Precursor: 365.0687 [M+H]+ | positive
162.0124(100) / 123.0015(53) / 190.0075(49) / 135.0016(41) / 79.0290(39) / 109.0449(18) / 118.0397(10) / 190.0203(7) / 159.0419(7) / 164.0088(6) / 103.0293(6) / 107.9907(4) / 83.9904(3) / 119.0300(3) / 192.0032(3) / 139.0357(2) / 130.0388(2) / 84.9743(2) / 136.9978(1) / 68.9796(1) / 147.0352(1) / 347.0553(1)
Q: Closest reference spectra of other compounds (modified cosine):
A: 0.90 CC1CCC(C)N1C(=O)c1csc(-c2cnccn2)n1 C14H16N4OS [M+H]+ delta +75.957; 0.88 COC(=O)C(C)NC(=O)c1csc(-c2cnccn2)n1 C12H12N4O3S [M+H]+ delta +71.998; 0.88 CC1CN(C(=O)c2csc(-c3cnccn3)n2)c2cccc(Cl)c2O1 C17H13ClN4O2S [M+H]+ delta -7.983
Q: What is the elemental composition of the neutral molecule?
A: C16H11F3N4OS
Q: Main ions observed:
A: 190.0075 C8H4N3OS+, 162.0124 C7H4N3S+, 159.0419 C8H6F3+, 83.9904 C3H2NS+, 79.0290 C4H3N2+
Q: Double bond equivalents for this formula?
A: 12
Q: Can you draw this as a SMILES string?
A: Cc1ccc(NC(=O)c2csc(-c3cnccn3)n2)cc1C(F)(F)F
Q: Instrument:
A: Bruker timsTOF Pro 2
Q: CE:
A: 60 eV
Q: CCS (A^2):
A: 182.5
